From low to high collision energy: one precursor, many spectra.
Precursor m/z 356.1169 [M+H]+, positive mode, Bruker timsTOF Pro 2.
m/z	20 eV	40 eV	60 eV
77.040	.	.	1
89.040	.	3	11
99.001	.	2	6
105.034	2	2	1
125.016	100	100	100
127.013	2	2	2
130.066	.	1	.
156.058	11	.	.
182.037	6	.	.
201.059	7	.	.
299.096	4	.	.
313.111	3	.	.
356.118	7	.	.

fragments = 156.058 C8H11ClN+, 125.016 C7H6Cl+, 89.040 C7H5+
formula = C19H18ClN3O2
smiles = Cc1noc(-c2ccccc2)c1NC(=O)N(C)Cc1cccc(Cl)c1
